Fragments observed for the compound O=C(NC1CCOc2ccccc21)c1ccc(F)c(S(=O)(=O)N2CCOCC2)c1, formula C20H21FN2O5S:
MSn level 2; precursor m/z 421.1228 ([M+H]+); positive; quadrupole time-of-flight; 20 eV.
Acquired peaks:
strong (>30%): 133.0659
medium (5-30%): 105.0695 289.0680 289.0603
weak (<5%): 272.0411
